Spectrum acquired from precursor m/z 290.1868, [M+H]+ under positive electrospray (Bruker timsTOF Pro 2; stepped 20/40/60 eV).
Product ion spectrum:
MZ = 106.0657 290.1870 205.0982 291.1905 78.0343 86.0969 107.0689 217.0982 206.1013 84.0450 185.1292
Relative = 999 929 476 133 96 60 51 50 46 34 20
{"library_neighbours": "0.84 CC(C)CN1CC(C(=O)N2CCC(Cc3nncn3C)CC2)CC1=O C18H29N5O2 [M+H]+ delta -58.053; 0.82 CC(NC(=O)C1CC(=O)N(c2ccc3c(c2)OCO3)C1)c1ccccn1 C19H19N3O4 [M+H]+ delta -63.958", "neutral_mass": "289.1790", "candidate_formulas": "C9H23N9S (-0.7 ppm), C16H23N3O2 (+1.7 ppm), C14H28NO3P (-4.0 ppm), C15H28ClNO2 (-4.6 ppm), C9H20FN9O (+7.1 ppm); 9 CHNOPSFCl formulas within 10 ppm", "formula": "C16H23N3O2", "groups": "amide; lactam; pyridine", "smiles": "CC(C)CN1CC(C(=O)NCCc2ccccn2)CC1=O"}
